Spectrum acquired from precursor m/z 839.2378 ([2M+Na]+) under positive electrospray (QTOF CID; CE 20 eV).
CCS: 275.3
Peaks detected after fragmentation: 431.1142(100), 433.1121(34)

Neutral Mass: 408.1241
Formula: C23H21ClN2O3
